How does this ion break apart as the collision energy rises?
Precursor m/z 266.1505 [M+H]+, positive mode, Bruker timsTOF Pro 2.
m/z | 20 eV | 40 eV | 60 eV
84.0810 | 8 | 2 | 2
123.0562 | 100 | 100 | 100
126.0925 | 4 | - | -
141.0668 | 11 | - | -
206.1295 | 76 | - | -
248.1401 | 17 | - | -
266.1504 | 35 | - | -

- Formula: C13H19N3O3
- Give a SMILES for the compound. OC(=O)CC1CCCCN1C(=O)c1cc(C)n(C)n1
